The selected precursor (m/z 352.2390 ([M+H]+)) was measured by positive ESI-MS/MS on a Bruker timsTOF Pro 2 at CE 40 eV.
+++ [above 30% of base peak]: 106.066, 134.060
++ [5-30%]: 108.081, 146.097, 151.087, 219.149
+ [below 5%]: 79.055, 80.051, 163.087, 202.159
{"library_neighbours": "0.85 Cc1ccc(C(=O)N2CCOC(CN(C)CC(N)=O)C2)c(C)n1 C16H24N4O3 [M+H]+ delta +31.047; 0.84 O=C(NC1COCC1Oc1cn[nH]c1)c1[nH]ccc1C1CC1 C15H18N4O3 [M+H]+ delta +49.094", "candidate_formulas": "C22H29N3O (+1.9 ppm), C16H31F2N3O3 (-4.6 ppm), C16H34ClN3O3 (+8.1 ppm); 17 CHNOPSFCl formulas within 10 ppm", "formula": "C22H29N3O", "rdbe": "10", "smiles": "CC(C)C(CNC(=O)c1cc[nH]c1C1CC1)N1CCc2ccccc2C1"}
